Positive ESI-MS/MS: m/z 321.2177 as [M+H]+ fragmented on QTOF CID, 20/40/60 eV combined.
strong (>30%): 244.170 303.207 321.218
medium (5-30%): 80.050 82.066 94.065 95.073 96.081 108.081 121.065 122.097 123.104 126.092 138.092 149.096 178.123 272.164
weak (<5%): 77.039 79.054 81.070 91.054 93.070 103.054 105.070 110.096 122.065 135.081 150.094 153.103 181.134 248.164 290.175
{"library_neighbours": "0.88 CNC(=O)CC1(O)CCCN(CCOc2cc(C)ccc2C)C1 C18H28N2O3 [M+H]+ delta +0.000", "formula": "C18H28N2O3", "neutral_losses": "H2O (water) to 303.207", "rdbe": "6", "smiles": "O(CCN1CCCC(O)(CC(=O)NC)C1)c1cccc(CC)c1", "name": "2-{1-[2-(3-ethylphenoxy)ethyl]-3-hydroxypiperidin-3-yl}-N-methylacetamide"}
